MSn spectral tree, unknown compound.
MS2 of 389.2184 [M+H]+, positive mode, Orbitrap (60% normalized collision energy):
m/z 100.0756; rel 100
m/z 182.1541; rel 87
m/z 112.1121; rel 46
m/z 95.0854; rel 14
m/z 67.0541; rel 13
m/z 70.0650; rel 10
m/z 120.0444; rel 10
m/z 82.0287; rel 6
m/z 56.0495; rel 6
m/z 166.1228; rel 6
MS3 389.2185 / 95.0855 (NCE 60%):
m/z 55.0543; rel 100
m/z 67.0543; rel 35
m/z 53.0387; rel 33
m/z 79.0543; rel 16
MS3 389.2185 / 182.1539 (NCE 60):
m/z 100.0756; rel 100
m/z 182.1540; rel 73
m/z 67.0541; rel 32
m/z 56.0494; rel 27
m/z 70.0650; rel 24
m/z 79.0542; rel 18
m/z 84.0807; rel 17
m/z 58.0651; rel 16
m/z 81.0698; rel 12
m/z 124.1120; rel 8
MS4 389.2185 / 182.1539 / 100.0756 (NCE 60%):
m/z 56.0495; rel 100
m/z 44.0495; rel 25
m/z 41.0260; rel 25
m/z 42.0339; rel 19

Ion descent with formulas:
C20H29N4O4+, minus C13H18N4O4 gives C7H11+
C20H29N4O4+, minus C9H9N3O3 gives C11H20NO+, minus C6H10 gives C5H10NO+
So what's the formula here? C20H28N4O4. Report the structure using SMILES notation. O=C(CCc1nc(-c2ccco2)no1)N1CCC(CCN2CCOCC2)CC1.
